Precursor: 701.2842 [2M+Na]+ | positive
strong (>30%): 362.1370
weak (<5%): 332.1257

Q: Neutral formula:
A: C20H21NO4
Q: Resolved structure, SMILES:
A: COC(=O)c1ccccc1N(C)C(=O)CC1OCCc2ccccc21
Q: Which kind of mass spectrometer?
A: Bruker timsTOF Pro 2
Q: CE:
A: stepped 20/40/60 eV
Q: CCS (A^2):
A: 257.9
